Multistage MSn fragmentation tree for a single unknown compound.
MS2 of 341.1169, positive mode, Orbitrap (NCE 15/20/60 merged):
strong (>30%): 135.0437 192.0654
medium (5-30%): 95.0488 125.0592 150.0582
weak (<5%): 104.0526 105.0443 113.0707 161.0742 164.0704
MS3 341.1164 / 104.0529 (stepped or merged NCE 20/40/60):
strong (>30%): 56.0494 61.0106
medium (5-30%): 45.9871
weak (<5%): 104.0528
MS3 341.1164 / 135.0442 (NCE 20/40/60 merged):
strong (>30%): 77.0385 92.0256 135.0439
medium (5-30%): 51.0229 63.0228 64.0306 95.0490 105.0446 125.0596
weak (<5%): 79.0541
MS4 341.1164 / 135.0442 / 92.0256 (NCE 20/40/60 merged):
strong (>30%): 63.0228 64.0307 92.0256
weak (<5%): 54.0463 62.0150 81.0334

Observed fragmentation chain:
C15H21N2O5S+, minus C11H11NO5 gives C4H10NS+
C15H21N2O5S+, minus C7H14N2O3S gives C8H7O2+, minus C2H3O gives C6H4O+
{"adduct": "[M+H]+", "formula": "C15H20N2O5S", "smiles": "C(CCSC)(NC(=O)CNC(=O)c1ccc(OC)cc1)C(=O)O"}
